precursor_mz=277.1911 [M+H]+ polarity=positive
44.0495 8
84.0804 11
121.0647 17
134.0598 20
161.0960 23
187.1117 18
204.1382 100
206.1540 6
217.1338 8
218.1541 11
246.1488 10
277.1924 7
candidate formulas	C16H24N2O2 (+0.2 ppm), C9H24N8S (-2.3 ppm), C13H25FN2O3 (-4.0 ppm); 4 CHNOPSFCl formulas within 5 ppm
formula	C16H24N2O2
precursor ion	C16H25N2O2+
diagnostic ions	84.0804 = tetrahydropyridinium (piperidine type)
groups	amide; methoxy; tertiary amine; benzene ring; piperidine
smiles	COc1ccc(C2C(CNC(C)=O)CCCN2C)cc1
instrument	Orbitrap ID-X
collision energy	30% (normalized)
